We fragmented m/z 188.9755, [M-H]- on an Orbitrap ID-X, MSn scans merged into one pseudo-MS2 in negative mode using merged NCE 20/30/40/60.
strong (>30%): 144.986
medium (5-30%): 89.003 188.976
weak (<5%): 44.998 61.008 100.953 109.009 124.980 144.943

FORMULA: C7H4ClFO3
SMILES: c1(F)cc(C(=O)O)cc(Cl)c1O
NAME: 3-chloro-5-fluoro-4-hydroxybenzoic acid
